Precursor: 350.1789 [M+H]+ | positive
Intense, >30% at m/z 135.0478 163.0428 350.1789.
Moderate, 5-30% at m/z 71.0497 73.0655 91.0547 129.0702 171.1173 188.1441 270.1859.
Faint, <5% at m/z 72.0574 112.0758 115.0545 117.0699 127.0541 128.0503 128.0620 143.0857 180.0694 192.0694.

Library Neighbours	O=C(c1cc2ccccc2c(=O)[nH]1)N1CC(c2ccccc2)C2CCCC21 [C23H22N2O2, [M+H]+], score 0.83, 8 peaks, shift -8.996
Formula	C19H27NO3S
Diagnostic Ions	91.0547 = benzyl/tropylium
Name	3-methanesulfonyl-2,2-dimethyl-1-{8-phenyl-6-azaspiro[3.4]octan-6-yl}propan-1-one
Smiles	CC(C)(CS(C)(=O)=O)C(=O)N1CC(c2ccccc2)C2(CCC2)C1
Instrument	Bruker timsTOF Pro 2
Collision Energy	stepped 20/40/60 eV
Ccs	183.1
